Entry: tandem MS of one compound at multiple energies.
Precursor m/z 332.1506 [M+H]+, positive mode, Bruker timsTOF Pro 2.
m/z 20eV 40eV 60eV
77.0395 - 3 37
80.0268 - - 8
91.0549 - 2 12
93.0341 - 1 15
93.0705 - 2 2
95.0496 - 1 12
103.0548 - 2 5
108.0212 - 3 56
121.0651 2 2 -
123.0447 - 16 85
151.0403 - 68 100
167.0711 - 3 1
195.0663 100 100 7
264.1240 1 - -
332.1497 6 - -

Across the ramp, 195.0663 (C10H11O4+) is the base peak at the low end and 151.0403 (C8H7O3+) at the high end.
For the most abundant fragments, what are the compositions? 195.0663 C10H11O4+; 151.0403 C8H7O3+; 123.0447 C7H7O2+; 108.0212 C6H4O2+; 95.0496 C6H7O+; 93.0341 C6H5O+; 91.0549 C7H7+; 77.0395 C6H5+. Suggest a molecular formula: C18H21NO5. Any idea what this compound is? 2-{5-[2-(furan-2-yl)pyrrolidine-1-carbonyl]-2-methoxyphenoxy}ethan-1-ol. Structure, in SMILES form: COc1ccc(C(=O)N2CCCC2c2ccco2)cc1OCCO.
